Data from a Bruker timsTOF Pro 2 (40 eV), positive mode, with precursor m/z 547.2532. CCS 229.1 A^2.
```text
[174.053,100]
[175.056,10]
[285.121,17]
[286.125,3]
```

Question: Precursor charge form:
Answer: [2M+Na]+
Question: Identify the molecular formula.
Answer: C14H18N2O3
Question: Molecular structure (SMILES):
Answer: CCc1ccnc(C(=O)N(C2CC2)C(C)C(=O)O)c1
